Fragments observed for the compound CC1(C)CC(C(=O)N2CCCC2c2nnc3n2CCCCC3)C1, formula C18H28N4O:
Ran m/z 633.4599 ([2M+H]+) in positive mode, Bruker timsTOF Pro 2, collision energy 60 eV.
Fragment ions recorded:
#peak_mz Intensity assignment
138.103 0.32 C7H12N3+
207.161 0.28 C11H19N4+
248.177 0.02
317.234 1.00 C18H29N4O+
CCS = 256.9
